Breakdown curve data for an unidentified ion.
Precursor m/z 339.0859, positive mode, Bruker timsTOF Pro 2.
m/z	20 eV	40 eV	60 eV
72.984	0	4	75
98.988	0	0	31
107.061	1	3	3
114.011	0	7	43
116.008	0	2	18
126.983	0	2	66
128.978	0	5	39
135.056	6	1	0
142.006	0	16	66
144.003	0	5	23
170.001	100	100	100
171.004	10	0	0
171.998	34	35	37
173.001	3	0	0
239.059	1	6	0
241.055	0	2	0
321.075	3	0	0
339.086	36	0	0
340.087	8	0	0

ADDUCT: [M+H]+
FORMULA: C14H15ClN4O4
SMILES: COc1ncc(C(=O)NC2COCC2Oc2cn[nH]c2)cc1Cl
NAME: 5-chloro-6-methoxy-N-[(3S,4S)-4-(1H-pyrazol-4-yloxy)oxolan-3-yl]pyridine-3-carboxamide
